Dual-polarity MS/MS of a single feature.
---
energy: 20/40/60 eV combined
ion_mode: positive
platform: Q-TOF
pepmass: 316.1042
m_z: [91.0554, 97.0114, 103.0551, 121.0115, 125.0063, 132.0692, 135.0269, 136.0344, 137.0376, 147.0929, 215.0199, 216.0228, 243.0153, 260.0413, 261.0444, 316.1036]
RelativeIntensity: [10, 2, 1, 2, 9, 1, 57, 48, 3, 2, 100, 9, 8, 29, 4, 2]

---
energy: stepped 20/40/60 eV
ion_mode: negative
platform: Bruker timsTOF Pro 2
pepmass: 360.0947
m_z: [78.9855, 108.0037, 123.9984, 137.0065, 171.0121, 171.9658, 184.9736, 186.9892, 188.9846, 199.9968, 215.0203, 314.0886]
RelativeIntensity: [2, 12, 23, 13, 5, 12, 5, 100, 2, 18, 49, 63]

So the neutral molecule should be 315.0969 from 316.1042 as [M+H]+; 315.0965 from 360.0947 as [M+HCOO]-.
{"formula": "C14H21NO3S2", "fragments": "from the [M+HCOO]- precursor, 314.0886 C14H20NO3S2-; 215.0203 C9H11O2S2-; 186.9892 C7H7O2S2-; 137.0065 C7H5OS-; 123.9984 C6H4OS-", "smiles": "c1cc(S(C)(=O)=O)ccc1SC(C)C(=O)NC(C)(C)C"}
